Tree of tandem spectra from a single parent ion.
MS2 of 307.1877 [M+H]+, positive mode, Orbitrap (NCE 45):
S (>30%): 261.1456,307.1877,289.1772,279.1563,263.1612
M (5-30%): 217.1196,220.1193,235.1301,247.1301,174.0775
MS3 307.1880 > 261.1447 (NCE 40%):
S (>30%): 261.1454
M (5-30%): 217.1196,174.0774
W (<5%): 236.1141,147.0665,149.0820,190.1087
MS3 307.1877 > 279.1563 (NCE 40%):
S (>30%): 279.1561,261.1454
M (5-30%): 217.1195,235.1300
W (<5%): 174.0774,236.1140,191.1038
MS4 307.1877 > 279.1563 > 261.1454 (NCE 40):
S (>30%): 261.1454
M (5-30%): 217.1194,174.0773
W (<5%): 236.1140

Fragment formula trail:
C14H23N6O2+ -(C2H6O)-> C12H17N6O+
C14H23N6O2+ -(C2H4)-> C12H19N6O2+ -(H2O)-> C12H17N6O+
1. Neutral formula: C14H22N6O2
2. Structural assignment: CCN(CCO)c1nc(N2CCOCC2)c2cnn(C)c2n1
